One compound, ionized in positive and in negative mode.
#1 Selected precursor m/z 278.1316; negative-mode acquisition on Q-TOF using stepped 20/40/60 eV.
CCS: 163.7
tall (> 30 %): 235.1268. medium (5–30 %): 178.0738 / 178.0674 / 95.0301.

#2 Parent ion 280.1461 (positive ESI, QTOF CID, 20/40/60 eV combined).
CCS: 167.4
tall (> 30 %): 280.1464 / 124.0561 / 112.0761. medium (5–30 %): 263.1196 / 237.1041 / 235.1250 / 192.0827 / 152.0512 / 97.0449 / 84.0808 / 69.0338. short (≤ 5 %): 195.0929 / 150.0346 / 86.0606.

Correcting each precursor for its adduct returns 279.1389 from 278.1316 as [M-H]-, 279.1388 from 280.1461 as [M+H]+.
Write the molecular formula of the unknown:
C14H18FN3O2
Interpreted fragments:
from the [M+H]+ precursor, 237.1041 C12H14FN2O2+, 152.0512 C8H7FNO+, 124.0561 C7H7FN+, 112.0761 C6H10NO+, 69.0338 C4H5O+
Please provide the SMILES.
CC1NCCC1C(=O)NC(C(N)=O)c1ccc(F)cc1
